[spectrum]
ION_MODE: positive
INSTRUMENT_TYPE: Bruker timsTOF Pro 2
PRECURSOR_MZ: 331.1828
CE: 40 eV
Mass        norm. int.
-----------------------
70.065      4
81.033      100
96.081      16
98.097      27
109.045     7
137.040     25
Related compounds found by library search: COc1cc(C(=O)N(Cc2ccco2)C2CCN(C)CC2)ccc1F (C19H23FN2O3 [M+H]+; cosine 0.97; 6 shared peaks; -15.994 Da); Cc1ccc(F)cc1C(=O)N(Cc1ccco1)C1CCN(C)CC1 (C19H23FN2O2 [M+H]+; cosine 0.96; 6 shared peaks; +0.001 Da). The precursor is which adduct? [M+H]+. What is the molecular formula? C19H23FN2O2. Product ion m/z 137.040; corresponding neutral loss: C11H18N2O. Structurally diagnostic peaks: 109.045 = fluorobenzyl. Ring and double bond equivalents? 9. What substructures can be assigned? amide, tertiary amine, benzene ring, piperidine, furan, aryl fluoride. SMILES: Cc1cc(C(=O)N(Cc2ccco2)C2CCN(C)CC2)ccc1F.
